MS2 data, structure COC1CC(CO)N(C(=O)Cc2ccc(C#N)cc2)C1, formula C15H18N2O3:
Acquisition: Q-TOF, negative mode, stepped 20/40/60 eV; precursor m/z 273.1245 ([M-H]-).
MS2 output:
strong (>30%): 116.0505 [C8H6N-]
medium (5-30%): 114.0355 [C8H4N-] 142.0299 [C9H4NO-] 211.0872 [C13H11N2O-] 273.1251 [C15H17N2O3-]
CCS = 177.4
